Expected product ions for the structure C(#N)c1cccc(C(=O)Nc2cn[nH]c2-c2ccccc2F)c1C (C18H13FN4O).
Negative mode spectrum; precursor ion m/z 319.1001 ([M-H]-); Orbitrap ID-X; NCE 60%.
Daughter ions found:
small [0-5%]: m/z 95.0298 / 281.0824 / 156.0561 / 41.9981 / 166.0404
medium [5-30%]: m/z 141.0452 / 165.0451 / 202.0416 / 120.0249 / 102.0344 / 118.0293 / 156.0323 / 117.0341 / 155.0483
large [30-100%]: m/z 116.0500 / 183.0430
